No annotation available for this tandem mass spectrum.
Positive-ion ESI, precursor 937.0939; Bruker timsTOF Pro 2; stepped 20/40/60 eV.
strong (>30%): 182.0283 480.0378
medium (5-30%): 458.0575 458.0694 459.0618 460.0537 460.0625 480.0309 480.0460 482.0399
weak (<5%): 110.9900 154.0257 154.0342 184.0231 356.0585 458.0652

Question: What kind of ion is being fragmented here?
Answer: [2M+Na]+
Question: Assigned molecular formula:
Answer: C18H20ClN3O5S2
Question: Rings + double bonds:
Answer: 10
Question: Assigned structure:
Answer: CN(CC(=O)Nc1ccc(Cl)c(S(=O)(=O)N2CCOCC2)c1)C(=O)c1cccs1
